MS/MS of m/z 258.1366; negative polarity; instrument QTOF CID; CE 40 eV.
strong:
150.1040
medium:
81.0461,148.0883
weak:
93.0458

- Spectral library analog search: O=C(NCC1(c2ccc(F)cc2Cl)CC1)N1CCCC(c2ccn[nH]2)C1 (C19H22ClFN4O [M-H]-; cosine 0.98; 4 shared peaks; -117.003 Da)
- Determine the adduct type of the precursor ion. [M-H]-
- Exact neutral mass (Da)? 259.1433
- Possible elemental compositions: C13H17N5O (+2.2 ppm), C10H18FN5O2 (-2.2 ppm), C11H22N3O2P (-4.2 ppm), C12H22ClN3O (-4.9 ppm), C8H17F4N5 (+7.2 ppm); 8 CHNOPSFCl formulas within 10 ppm
- Elemental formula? C13H17N5O
- Which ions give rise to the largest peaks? 150.1040 C8H12N3-, 148.0883 C8H10N3-, 81.0461 C4H5N2-
- Structure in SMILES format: Cc1[nH]ncc1C(=O)N1CCCC(c2ccn[nH]2)C1
